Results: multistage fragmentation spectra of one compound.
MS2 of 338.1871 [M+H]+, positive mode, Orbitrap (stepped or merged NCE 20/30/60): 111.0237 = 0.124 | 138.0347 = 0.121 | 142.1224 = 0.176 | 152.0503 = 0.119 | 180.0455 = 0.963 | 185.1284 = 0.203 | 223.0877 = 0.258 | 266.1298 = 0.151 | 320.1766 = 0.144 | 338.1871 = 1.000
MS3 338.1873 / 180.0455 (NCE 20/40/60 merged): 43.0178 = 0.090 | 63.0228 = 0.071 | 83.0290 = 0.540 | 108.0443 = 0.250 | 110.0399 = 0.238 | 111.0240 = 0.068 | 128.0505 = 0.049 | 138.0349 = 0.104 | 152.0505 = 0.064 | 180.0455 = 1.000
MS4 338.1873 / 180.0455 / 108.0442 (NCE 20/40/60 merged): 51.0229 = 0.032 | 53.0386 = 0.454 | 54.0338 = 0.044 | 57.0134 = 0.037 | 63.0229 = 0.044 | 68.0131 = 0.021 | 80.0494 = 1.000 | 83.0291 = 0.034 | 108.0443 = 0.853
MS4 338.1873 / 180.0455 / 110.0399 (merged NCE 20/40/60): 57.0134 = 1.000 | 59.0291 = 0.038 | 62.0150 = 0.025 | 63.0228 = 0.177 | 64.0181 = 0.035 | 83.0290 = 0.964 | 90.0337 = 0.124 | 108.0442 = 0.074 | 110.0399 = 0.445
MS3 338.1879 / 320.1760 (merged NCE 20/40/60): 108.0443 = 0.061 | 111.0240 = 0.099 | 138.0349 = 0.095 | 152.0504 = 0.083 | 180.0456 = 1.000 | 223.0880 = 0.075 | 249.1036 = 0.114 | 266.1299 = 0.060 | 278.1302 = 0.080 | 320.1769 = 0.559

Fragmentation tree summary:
C17H25FN3O3+, minus C8H18N2O gives C9H7FNO2+, minus C3HFO gives C6H6NO+
C17H25FN3O3+, minus C8H18N2O gives C9H7FNO2+, minus C3H2O2 gives C6H5FN+
C17H25FN3O3+, minus H2O gives C17H23FN3O2+
formula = C17H24FN3O3
smiles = CCC(CO)N1CCN(C(=O)c2cc(NC(C)=O)ccc2F)CC1
